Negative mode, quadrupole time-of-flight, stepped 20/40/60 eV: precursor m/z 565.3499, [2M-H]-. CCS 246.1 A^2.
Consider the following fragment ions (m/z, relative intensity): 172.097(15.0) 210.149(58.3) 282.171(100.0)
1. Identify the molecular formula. C15H25NO4
2. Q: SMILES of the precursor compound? O=C(O)CCN(C(=O)C1CCCCC1)C1CCOCC1
